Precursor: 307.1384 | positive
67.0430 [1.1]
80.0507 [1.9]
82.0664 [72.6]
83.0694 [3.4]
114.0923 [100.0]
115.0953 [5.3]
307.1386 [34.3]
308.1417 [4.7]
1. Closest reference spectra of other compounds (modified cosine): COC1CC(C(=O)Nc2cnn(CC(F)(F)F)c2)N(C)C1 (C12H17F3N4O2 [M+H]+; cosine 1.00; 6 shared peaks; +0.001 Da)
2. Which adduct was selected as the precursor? [M+H]+
3. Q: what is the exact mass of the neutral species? 306.1304
4. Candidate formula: C12H17F3N4O2
5. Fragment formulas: 114.0923 C6H12NO+, 82.0664 C5H8N+
6. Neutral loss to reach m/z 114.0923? C6H6F3N3O
7. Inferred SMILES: CN1CC(OC)CC1C(=O)Nc1ccn(CC(F)(F)F)n1
8. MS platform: Bruker timsTOF Pro 2
9. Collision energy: stepped 20/40/60 eV
10. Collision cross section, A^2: 162.3
